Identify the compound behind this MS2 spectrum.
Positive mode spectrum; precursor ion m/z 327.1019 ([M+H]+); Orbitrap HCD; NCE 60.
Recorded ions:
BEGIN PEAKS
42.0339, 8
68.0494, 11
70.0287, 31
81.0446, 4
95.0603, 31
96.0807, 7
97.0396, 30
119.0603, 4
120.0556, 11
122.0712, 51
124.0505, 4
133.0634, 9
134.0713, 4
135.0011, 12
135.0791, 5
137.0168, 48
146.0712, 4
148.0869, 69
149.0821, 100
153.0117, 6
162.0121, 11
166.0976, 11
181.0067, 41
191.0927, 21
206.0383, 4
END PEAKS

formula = C15H14N6OS
smiles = O=C(c1nc2cnccc2s1)N1CCN(c2cnccn2)CC1
